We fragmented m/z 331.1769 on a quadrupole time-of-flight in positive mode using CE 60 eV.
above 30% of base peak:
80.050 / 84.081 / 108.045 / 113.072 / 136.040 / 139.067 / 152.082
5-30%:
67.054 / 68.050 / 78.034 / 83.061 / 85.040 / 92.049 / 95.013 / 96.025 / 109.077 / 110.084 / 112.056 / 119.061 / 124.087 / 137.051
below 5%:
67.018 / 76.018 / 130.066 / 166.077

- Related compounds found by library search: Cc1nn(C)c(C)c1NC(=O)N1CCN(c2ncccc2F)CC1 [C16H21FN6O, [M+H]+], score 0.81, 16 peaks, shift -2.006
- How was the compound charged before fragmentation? [M+H]+
- Formulas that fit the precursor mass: C10H28ClN6O2P (-1.1 ppm), C17H22N4O3 (+1.3 ppm), C13H27FO8 (+1.9 ppm), C11H23N8O2P (+4.4 ppm); 39 CHNOPSFCl formulas within 10 ppm
- Formula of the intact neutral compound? C17H22N4O3
- Which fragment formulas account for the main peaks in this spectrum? 152.082 C7H10N3O+; 136.040 C7H6NO2+; 113.072 C5H9N2O+; 108.045 C6H6NO+; 85.040 C3H5N2O+; 84.081 C5H10N+; 83.061 C4H7N2+; 80.050 C5H6N+
- Determine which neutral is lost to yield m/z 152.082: C10H13NO2
- Best-matching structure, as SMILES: CCn1cc(OC2CCCC2NC(=O)c2ccc(O)nc2C)cn1
